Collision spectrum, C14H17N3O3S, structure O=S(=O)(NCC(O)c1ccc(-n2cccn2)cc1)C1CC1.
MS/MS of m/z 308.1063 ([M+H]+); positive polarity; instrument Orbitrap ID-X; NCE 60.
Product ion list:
MAJOR [> 30 %]	184.0871, 157.0761
MODERATE [5–30 %]	185.0949, 173.0712, 158.0839, 156.0681, 144.0557, 134.0600, 130.0652
MINOR [≤ 5 %]	186.1027, 174.0790, 167.0603, 145.0760, 143.0604, 131.0604, 118.0651, 117.0574, 116.0495, 106.0413, 69.0446
